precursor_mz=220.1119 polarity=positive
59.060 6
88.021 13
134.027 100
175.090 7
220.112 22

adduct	[M+H]+
formula	C8H17N3O2S
class	Organic acids and derivatives / Carboxylic acids and derivatives
smiles	C(CSCCC(N)C(=O)O)N=C(C)N
instrument	Orbitrap ID-X
collision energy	NCE 20
